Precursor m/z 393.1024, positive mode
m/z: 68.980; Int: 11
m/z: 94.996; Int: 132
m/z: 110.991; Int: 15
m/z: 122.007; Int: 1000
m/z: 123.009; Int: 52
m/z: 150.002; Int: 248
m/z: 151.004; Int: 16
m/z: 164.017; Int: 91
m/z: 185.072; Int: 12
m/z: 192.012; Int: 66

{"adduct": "[M+H]+", "candidate_formulas": "C20H16N4O3S (+2.1 ppm), C16H22Cl2F4O2 (+4.7 ppm), C10H22FN4O7PS (+5.2 ppm), C11H19F3N4O6S (-6.7 ppm); 185 CHNOPSFCl formulas within 10 ppm", "formula": "C20H16N4O3S", "groups": "amide, benzene ring, thiophene, pyrimidine", "smiles": "Cc1cc(Oc2ncccn2)ccc1NC(=O)c1nc(-c2cccs2)oc1C", "name": "5-methyl-N-[2-methyl-4-(pyrimidin-2-yloxy)phenyl]-2-(thiophen-2-yl)-1,3-oxazole-4-carboxamide", "instrument": "Bruker timsTOF Pro 2", "collision_energy": "60 eV", "ccs": "202.1"}
